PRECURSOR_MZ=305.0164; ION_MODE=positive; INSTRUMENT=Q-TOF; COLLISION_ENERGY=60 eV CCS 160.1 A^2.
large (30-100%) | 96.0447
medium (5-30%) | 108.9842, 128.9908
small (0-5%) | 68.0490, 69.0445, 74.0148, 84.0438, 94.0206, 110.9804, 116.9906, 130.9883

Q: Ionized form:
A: [M+H]+
Q: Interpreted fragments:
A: 128.9908 C6H3ClF+; 108.9842 C6H2Cl+; 96.0447 C5H6NO+
Q: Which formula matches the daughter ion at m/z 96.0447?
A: C5H6NO+
Q: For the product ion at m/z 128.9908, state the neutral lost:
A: C5H8N2O3S
Q: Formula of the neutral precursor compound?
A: C11H10ClFN2O3S
Q: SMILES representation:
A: Cc1cnc(CNS(=O)(=O)c2c(F)cccc2Cl)o1
Q: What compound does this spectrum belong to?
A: 2-chloro-6-fluoro-N-[(5-methyl-1,3-oxazol-2-yl)methyl]benzene-1-sulfonamide
